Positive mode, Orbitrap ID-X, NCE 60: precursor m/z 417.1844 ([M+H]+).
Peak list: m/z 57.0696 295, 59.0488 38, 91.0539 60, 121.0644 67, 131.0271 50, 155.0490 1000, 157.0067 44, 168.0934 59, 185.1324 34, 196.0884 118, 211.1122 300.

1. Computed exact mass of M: 416.1770
2. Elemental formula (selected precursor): C22H29N2O4S+
3. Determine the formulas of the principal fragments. 211.1122 C15H15O+; 196.0884 C14H12O+; 57.0696 C4H9+
4. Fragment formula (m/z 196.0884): C14H12O+
5. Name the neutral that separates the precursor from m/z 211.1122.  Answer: C7H14N2O3S
6. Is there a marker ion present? 91.0539 = benzyl/tropylium; 57.0696 = butyl cation
7. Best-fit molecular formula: C22H28N2O4S
8. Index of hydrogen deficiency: 10
9. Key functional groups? ester; lactam; methoxy; thioether; benzene ring
10. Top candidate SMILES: COCCOC(=O)C1=C(C)N=C2SC(C)C(=O)N2C1c1ccc(C(C)(C)C)cc1
